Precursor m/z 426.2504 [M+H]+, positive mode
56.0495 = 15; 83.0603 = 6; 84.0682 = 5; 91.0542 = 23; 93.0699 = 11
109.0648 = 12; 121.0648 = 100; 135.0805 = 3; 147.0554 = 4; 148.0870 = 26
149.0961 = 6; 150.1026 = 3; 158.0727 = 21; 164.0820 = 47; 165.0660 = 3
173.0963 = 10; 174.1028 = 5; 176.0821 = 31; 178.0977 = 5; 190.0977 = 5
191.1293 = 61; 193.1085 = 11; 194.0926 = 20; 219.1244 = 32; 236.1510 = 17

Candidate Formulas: C23H31N5O3 (+1.0 ppm), C21H33F2N5S (+1.5 ppm), C19H39NO7S (-3.8 ppm); 31 CHNOPSFCl formulas within 5 ppm
Formula: C23H31N5O3
Fragments: 219.1244 C11H15N4O+, 191.1293 C10H15N4+, 176.0821 C9H10N3O+, 164.0820 C8H10N3O+, 121.0648 C8H9O+
Diagnostic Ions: 91.0542 = benzyl/tropylium
Smiles: NC(=O)c1c(N2CCN(C(=O)CC(C)Cc3ccccc3OC)CC2)nnc(C)c1C
Instrument: Orbitrap ID-X
Collision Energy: NCE 60%
